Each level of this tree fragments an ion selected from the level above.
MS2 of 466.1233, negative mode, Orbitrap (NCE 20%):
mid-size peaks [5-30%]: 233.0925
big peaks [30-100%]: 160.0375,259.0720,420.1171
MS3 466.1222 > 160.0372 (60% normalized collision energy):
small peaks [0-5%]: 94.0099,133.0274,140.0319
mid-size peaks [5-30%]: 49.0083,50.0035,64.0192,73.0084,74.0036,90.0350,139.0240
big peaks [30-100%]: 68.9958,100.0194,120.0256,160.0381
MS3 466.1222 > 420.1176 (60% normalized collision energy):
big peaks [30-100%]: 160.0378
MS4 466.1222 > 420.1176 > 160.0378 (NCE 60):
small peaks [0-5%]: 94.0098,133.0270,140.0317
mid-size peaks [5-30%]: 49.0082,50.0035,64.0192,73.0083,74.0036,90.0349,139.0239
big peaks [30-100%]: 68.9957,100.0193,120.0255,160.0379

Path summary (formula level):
C21H19F3N3O6- -(CH2O2)-> C20H17F3N3O4- -(C13H12N2O4)-> C7H5F3N-
adduct: [M+HCOO]-
formula: C20H18F3N3O4
smiles: O=C(NCC1CC(=O)N(c2ccc3c(c2)OCO3)C1)Nc1cccc(C(F)(F)F)c1
